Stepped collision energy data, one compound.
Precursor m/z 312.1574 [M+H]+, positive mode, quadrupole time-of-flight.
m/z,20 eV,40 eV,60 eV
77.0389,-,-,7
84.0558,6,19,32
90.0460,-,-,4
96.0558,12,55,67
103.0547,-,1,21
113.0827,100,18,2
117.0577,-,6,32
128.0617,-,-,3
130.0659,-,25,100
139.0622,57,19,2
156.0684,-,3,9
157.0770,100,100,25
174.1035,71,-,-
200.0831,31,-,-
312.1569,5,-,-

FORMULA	C15H17N7O
SMILES	Cn1ncnc1CNC(=O)NCc1ccccc1-n1cccn1
